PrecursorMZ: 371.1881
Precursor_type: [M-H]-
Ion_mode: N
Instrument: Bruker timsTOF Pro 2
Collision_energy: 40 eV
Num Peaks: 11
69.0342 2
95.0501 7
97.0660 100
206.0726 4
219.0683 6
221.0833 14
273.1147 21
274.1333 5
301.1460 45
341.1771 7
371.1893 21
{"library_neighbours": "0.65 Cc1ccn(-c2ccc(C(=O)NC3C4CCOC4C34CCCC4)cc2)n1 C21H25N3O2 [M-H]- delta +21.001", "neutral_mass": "372.1950", "formula": "C23H24N4O", "precursor_ion": "C23H23N4O-", "name": "N-{4-oxaspiro[bicyclo[3.2.0]heptane-6,1'-cyclopentan]-7-yl}-2-(pyridin-3-yl)quinazolin-4-amine", "smiles": "c1cncc(-c2nc(NC3C4CCOC4C34CCCC4)c3ccccc3n2)c1"}
